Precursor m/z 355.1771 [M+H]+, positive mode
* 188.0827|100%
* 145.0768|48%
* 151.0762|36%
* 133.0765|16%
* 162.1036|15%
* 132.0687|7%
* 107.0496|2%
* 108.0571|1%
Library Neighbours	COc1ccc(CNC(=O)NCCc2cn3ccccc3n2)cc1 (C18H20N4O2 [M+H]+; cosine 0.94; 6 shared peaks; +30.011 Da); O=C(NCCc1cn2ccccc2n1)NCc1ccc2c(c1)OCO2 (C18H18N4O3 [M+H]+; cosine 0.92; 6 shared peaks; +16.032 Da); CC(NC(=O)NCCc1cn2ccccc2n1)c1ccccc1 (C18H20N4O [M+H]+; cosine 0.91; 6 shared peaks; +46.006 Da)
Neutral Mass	354.1692
Formula	C19H22N4O3
Fragments	188.0827 C10H10N3O+, 151.0762 C9H11O2+, 145.0768 C9H9N2+
Smiles	COc1ccc(CNC(=O)NCCc2cn3ccccc3n2)cc1OC
Name	1-[(3,4-dimethoxyphenyl)methyl]-3-(2-{imidazo[1,2-a]pyridin-2-yl}ethyl)urea
Instrument	Bruker timsTOF Pro 2
Collision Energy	40 eV
Ccs	179.8
